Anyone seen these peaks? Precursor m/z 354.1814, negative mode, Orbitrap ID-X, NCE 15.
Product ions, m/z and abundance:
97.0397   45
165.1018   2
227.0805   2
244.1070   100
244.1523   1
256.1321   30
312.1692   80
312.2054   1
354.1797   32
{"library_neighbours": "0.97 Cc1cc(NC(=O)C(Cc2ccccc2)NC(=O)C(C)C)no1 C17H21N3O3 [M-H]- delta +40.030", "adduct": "[M-H]-", "neutral_mass": "355.1896", "formula": "C20H25N3O3", "groups": "amide; benzene ring", "smiles": "Cc1cc(NC(=O)C(Cc2ccccc2)NC(=O)C2CCCCC2)no1"}
